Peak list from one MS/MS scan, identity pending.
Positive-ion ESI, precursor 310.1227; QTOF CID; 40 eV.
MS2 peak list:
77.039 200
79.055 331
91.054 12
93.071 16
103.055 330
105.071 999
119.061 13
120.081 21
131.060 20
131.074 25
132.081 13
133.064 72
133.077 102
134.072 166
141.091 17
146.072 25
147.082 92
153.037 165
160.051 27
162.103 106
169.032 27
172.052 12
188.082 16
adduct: [M+H]+
formula: C14H19N3O3S
groups: aniline nitrogen, sulfonamide, benzene ring
smiles: c1cc(CC)ccc1S(=O)(=O)Nc1noc(C(C)(C)C)n1
